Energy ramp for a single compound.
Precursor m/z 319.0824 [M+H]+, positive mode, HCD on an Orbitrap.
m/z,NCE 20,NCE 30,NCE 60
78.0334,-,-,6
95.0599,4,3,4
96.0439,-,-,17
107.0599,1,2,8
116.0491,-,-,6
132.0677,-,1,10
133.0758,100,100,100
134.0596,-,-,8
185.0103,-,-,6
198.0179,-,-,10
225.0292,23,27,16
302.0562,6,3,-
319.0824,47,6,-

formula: C15H12F2N4S
smiles: Fc1cc(F)c2nc(NC3CN(c4ccccn4)C3)sc2c1
